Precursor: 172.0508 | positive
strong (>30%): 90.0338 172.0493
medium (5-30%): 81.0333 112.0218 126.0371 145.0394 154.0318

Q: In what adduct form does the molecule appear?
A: [M+H-H2O]+
Q: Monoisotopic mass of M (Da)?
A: 189.0538
Q: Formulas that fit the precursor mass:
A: C9H7N3O2 (+1.4 ppm), C4H10F3N3S (-3.5 ppm), C6H11ClF3N (+4.6 ppm), C6H8FN3O3 (-4.7 ppm)
Q: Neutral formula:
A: C9H7N3O2
Q: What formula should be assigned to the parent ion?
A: C9H6N3O+
Q: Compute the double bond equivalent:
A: 8
Q: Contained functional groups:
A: carboxylic acid, benzene ring
Q: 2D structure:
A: O=C(O)c1ccccc1-n1cncn1
Q: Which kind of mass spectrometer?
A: Orbitrap ID-X
Q: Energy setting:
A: merged NCE 20/45/60
